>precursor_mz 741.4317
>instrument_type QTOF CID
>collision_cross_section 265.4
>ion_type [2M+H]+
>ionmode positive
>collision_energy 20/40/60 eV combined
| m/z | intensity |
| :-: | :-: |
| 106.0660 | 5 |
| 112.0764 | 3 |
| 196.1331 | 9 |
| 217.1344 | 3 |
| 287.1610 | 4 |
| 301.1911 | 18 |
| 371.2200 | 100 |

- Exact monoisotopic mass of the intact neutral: 370.2117
- Candidate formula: C19H26N6O2
- Tentative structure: CC(C)(C)C(=O)N1CCC(C(=O)Nc2ccc(Cc3nnn[nH]3)cc2)CC1
